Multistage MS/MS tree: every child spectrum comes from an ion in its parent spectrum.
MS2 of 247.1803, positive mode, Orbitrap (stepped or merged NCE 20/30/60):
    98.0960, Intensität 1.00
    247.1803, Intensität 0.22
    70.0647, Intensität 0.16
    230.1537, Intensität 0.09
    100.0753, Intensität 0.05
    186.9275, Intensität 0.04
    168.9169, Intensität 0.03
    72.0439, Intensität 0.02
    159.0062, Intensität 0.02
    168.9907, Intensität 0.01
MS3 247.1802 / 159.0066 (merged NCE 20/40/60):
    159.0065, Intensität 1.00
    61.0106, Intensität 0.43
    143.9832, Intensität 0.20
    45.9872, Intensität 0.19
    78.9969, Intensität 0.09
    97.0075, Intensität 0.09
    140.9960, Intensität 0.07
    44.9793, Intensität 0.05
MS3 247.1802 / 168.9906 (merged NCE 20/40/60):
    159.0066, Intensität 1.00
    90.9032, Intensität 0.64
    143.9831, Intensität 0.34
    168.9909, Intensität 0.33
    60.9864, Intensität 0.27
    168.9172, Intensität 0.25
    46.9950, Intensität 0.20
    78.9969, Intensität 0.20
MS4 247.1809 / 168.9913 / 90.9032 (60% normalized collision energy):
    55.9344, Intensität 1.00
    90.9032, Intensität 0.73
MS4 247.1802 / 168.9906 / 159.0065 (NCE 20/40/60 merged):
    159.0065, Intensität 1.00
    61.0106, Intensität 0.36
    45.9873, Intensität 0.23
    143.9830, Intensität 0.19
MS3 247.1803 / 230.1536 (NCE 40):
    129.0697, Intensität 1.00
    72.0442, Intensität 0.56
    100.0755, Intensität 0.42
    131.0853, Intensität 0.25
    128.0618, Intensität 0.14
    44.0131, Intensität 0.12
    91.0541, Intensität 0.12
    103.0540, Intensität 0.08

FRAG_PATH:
C15H23N2O+, minus H3N gives C15H20NO+
Precursor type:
[M+H]+
From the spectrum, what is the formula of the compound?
C15H22N2O
Elucidated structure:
Cc1cccc(C)c1NC(=O)C1CCCCN1C
Give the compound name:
mepivacaine
